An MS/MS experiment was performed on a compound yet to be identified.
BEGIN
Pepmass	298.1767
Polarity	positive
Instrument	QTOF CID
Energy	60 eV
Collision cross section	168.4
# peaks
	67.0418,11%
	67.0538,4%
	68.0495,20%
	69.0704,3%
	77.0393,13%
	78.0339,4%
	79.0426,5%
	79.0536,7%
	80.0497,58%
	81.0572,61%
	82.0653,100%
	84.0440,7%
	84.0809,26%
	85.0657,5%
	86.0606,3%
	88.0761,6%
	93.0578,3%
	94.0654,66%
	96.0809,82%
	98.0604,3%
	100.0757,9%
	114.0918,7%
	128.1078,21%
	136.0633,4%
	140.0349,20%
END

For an [M+H]+ ion, the uncharged species has mass 298.1767 - 1.0073 = 297.1694 Da.
Got 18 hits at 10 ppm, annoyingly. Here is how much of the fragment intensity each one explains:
C14H23N3O4 +1.9 ppm, 100%
C15H19N7 -2.6 ppm, 88%
C17H22F3N -3.4 ppm, 85%
C12H20FN7O -6.4 ppm, 96%
C14H24ClN5 -8.7 ppm, 88%
Consensus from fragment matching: C14H23N3O4 (+1.9 ppm error, RDBE 5).
Here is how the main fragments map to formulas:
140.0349 C6H6NO3+, loss of C8H18N2O
128.1078 C7H14NO+, loss of C7H10N2O3
96.0809 C6H10N+, loss of C8H14N2O4
94.0654 C6H8N+, loss of C8H16N2O4
84.0809 C5H10N+, loss of C9H14N2O4
82.0653 C5H8N+, loss of C9H16N2O4
81.0572 C5H7N+, loss of C9H17N2O4
80.0497 C5H6N+, loss of C9H18N2O4
68.0495 C4H6N+, loss of C10H18N2O4
Each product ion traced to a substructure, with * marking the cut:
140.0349 *C(=O)c1cc(COC)on1
128.1078 *CC1CC(OC)CN1C
96.0809 *CC1CC(*)CN1C
94.0654 *CC1CC(*)CN1C
Solution: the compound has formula C14H23N3O4 and SMILES COCc1cc(C(=O)N(C)CC2CC(OC)CN2C)no1.
